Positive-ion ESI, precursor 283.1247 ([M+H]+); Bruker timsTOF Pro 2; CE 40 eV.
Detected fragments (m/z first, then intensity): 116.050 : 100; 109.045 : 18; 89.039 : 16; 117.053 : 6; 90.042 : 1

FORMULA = C17H15FN2O
SMILES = CN(Cc1cccc(C#N)c1)C(=O)Cc1ccccc1F
NAME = N-[(3-cyanophenyl)methyl]-2-(2-fluorophenyl)-N-methylacetamide
